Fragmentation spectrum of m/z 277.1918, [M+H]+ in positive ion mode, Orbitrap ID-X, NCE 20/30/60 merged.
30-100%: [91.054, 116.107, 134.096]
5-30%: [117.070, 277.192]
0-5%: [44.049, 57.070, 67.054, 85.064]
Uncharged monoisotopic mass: 276.1838
What's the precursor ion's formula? C16H25N2O2+
Q: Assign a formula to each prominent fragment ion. 134.096 C9H12N+; 117.070 C9H9+; 116.107 C6H14NO+; 91.054 C7H7+; 67.054 C5H7+; 57.070 C4H9+; 44.049 C2H6N+
Peak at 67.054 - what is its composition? C5H7+
Neutral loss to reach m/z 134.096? C7H13NO2
Which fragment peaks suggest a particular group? 91.054 = benzyl/tropylium, 57.070 = butyl cation
Formula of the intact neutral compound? C16H24N2O2
Double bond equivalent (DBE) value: 6
Substructures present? amide, primary amine, benzene ring
Suggested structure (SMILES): CN(C(=O)C(N)CCc1ccccc1)C1CCOCC1
